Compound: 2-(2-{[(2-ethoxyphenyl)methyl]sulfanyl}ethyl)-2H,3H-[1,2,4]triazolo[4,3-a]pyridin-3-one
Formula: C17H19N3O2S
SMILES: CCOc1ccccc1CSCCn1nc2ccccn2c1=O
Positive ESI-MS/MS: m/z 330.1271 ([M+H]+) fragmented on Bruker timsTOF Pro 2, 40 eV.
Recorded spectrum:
<pre>
135.080	58.1 "C9H11O+"
117.071	5.5 "C9H9+"
115.053	3.3 "C9H7+"
107.085	11.8 "C8H11+"
107.049	19.7 "C7H7O+"
91.054	100.0 "C7H7+"
79.055	3.9 "C6H7+"
65.039	2.5 "C5H5+"
</pre>
